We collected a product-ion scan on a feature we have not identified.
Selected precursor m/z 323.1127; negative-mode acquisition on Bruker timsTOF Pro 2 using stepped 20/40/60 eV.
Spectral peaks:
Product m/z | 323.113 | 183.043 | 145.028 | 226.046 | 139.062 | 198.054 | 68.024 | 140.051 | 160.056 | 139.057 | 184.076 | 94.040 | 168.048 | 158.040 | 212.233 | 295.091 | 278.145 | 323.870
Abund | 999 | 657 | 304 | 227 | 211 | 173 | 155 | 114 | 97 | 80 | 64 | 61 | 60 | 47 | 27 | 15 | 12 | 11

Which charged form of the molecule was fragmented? [M-H]-
Which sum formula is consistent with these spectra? C15H15F3N4O
Molecular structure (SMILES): CC(C(=O)NC1CC1c1ccccc1C(F)(F)F)n1cncn1
